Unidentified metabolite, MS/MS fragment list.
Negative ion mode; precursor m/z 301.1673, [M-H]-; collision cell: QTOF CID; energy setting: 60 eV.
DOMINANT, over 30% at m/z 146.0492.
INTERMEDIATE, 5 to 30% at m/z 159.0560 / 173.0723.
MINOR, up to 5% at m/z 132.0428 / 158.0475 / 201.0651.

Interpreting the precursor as [M-H]- gives M = 301.1673 + 1.0073, i.e. 302.1746 Da.
10 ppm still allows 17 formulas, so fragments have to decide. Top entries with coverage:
C16H22N4O2 +1.0 ppm, 100%
C9H22N10S -1.3 ppm, 74%
C11H23ClN8 +3.8 ppm, 79%
C9H19FN10O +6.1 ppm, 80%
C12H18N10 +9.9 ppm, 27%
Top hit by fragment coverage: C16H22N4O2 [+1.0 ppm, RDBE 8]
Product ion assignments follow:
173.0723 C10H9N2O-, loss of C6H12N2O
159.0560 C9H7N2O-, loss of C7H14N2O
146.0492 C8H6N2O-, loss of C8H15N2O
Final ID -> CC1CNCCN1C(=O)CCCc1ccc2[nH]c(=O)[nH]c2c1 | C16H22N4O2
